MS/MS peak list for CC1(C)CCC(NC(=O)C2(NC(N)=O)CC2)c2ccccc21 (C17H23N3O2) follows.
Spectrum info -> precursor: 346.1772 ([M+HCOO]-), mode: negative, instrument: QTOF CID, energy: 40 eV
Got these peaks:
strong (>30%): 257.167 [C16H21N2O-]
medium (5-30%): 172.114 [C12H14N-] 119.086 [C9H11-]
Ion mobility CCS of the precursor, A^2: 183.3
